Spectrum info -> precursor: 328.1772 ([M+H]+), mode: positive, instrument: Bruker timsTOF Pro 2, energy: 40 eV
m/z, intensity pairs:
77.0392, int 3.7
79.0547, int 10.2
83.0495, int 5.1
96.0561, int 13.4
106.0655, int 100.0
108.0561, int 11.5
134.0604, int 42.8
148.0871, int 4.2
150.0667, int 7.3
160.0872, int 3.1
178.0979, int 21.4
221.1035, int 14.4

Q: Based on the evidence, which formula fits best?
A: C17H21N5O2
Q: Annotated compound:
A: 1-cyclopropyl-N-[(3S,4S)-3-[(pyrimidin-4-yl)amino]oxan-4-yl]-1H-pyrrole-2-carboxamide
Q: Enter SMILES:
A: O=C(NC1CCOCC1Nc1ccncn1)c1cccn1C1CC1
